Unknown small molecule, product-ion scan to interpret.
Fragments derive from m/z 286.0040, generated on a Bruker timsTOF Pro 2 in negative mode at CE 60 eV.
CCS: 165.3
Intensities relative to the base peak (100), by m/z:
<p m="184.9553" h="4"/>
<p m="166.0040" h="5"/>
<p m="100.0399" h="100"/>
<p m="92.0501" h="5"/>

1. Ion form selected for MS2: [M-H]-
2. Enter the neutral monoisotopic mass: 287.0116
3. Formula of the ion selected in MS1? C12H10Cl2NO3-
4. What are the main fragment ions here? 184.9553 C8H3Cl2O-, 100.0399 C4H6NO2-
5. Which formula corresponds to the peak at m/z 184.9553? C8H3Cl2O-
6. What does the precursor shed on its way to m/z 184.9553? C4H7NO2
7. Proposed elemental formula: C12H11Cl2NO3
8. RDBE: 7
9. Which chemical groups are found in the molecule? carboxylic acid, amide, benzene ring, aryl chloride
10. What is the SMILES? O=C(Cc1c(Cl)cccc1Cl)NC1(C(=O)O)CC1
